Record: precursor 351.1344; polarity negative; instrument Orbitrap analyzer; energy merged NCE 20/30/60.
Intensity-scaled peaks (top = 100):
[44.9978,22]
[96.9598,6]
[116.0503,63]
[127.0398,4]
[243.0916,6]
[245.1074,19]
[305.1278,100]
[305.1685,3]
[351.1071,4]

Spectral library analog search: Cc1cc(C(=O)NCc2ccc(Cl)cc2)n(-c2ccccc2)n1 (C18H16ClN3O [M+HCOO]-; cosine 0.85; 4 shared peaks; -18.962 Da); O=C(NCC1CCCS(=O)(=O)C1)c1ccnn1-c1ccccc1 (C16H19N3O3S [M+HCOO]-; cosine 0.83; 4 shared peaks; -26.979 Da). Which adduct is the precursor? [M+HCOO]-. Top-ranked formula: C19H18N2O2. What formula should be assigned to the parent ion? C20H19N2O4-. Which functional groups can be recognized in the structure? alcohol; benzene ring; indole. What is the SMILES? OCC(O)C(c1c[nH]c2ccccc12)c1c[nH]c2ccccc12. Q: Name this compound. Fusarindole B.
